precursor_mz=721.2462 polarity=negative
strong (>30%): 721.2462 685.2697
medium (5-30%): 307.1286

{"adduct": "[M+Cl]-", "neutral_mass": "686.2786", "formula": "C32H46O16", "precursor_ion": "C32H46ClO16-", "class": "Lignans, neolignans and related compounds / Lignan glycosides", "groups": "phenol; alcohol; methoxy; glycoside; benzene ring", "smiles": "C(O)C1OC(OCC(Cc2ccc(O)c(OC)c2)C(COC2OC(CO)C(O)C(O)C2O)Cc2ccc(O)c(OC)c2)C(O)C(O)C1O", "name": "Secoisolariciresinol diglucoside", "reported_from": "Linum usitatissimum", "instrument": "Orbitrap ID-X", "collision_energy": "NCE 20"}
